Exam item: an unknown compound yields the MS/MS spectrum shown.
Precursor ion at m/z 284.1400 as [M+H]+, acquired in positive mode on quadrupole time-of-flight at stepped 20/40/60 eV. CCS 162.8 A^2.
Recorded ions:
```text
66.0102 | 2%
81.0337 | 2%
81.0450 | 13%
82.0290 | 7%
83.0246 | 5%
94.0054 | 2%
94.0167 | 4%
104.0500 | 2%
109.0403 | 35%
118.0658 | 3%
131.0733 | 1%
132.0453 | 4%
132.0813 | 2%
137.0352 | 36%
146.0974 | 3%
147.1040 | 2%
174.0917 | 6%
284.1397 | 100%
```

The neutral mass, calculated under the [M+H]+ assumption, is 284.1400 - 1.0073 = 283.1327 Da.
10 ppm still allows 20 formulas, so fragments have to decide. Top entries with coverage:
C13H18FN3O3 -1.8 ppm, 99%
C16H17N3O2 +2.3 ppm, 99%
C11H18ClN7 +5.3 ppm, 86%
C13H21N3O2S -9.6 ppm, 99%
Rather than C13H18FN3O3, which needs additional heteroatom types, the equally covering C16H17N3O2 is selected (+2.3 ppm, RDBE 10).
Consistent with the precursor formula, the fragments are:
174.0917 C11H12NO+, loss of C5H6N2O
137.0352 C6H5N2O2+, loss of C10H13N
109.0403 C5H5N2O+, loss of C11H13NO
82.0290 C4H4NO+, loss of C12H14N2O
81.0450 C4H5N2+, loss of C12H13NO2
Suggested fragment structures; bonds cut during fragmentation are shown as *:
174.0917 *C(=O)N1CCCCc2ccccc21
137.0352 *C(=O)c1ccc(OC)nn1
109.0403 *c1ccc(OC)nn1
81.0450 *c1ccc(*)nn1
Record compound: 1-(6-methoxypyridazine-3-carbonyl)-2,3,4,5-tetrahydro-1H-1-benzazepine [C16H17N3O2] N1(C(=O)c2ccc(OC)nn2)CCCCc2ccccc21
